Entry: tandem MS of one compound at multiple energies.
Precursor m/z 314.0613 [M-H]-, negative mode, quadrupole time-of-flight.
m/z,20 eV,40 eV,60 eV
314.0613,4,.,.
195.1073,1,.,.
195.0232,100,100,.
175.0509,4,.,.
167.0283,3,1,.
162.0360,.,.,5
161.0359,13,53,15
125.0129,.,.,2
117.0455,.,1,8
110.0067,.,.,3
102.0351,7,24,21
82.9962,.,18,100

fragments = 161.0359 C8H5N2O2-; 82.9962 C4H3S-
formula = C15H13N3O3S
smiles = O=C(Cn1c(-c2ccccc2)noc1=O)NCc1cccs1
name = 2-(5-oxo-3-phenyl-4,5-dihydro-1,2,4-oxadiazol-4-yl)-N-[(thiophen-2-yl)methyl]acetamide
